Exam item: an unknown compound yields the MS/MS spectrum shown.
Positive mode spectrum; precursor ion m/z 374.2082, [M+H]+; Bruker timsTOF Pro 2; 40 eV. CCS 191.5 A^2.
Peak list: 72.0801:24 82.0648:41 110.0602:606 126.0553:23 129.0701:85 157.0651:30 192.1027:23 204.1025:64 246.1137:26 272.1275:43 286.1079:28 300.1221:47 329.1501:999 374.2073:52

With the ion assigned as [M+H]+, the free molecule has mass 374.2082 - 1.0073 = 373.2009.
At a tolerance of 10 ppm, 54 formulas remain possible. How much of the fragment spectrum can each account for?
C20H27N3O4 +2.1 ppm, 99%
C14H28N7O3P +4.8 ppm, 96%
C13H24FN9O3 +6.2 ppm, 97%
With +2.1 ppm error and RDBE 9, C20H27N3O4 fits the fragments better than the alternatives.
Given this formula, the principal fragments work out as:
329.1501 C18H21N2O4+, loss of dimethylamine or ethylamine (C2H7N)
300.1221 C17H18NO4+, loss of C3H10N2
272.1275 C16H18NO3+, loss of C4H10N2O
204.1025 C12H14NO2+, loss of C8H14N2O2
157.0651 C11H9O+, loss of C9H19N3O3
129.0701 C10H9+, loss of C10H19N3O4
110.0602 C6H8NO+, loss of C14H20N2O3
82.0648 C5H8N+, loss of C15H20N2O4
Putative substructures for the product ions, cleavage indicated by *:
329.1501 *CCN1CC(C(=O)N2CC(C(=O)O)C(c3ccccc3)C2)CC1=O
204.1025 *C(=O)C1CN(C(*)=O)CC1c1ccccc1
110.0602 *CCN1CC(*)CC1=O
Verdict: CN(C)CCN1CC(C(=O)N2CC(C(=O)O)C(c3ccccc3)C2)CC1=O (formula C20H27N3O4).
